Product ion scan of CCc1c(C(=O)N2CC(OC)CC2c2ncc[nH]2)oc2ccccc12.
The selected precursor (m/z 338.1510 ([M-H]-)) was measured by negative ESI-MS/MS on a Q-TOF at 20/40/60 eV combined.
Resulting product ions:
m/z;Abundance
105.045;255
117.071;76
132.055;83
145.066;157
160.052;263
188.071;91
306.126;999
338.151;52
CCS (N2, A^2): 181.1
